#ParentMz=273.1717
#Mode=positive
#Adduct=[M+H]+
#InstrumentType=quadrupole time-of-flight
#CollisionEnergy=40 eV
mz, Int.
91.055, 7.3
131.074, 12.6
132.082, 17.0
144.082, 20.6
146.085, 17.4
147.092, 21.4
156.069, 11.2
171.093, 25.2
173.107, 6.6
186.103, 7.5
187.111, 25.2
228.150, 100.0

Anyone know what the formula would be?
C15H20N4O
Ring/double-bond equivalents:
8
Does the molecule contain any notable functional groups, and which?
amide, aniline nitrogen, benzene ring, pyrazole
Structure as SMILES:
CCC(Nc1cc(C)n(-c2ccc(C)cc2)n1)C(N)=O
